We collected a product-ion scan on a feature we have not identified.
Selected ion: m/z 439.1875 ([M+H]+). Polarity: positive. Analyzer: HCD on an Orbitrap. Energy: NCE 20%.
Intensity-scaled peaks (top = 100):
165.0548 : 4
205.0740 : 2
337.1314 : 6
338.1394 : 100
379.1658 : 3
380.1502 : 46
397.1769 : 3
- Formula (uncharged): C24H26N2O6
- Any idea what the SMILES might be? N(CC(=O)Cc1ccccc1)(C(C)=O)C(=CNC(C)=O)Cc1cc(OC)c2c(c1)OCO2
- What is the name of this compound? Brasiliamide A
